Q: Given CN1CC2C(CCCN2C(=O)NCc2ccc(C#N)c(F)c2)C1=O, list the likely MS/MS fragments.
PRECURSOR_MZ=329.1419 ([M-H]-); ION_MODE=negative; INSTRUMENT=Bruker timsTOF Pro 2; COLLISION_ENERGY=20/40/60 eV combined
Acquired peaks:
strong (>30%): 120.025 [C7H3FN-] 175.031 [C9H4FN2O-] 329.142 [C17H18FN4O2-]
medium (5-30%): 100.020 [C7H2N-] 153.103 [C8H13N2O-]
weak (<5%): 147.035 [C8H4FN2-] 151.086 [C8H11N2O-]
CCS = 181.6
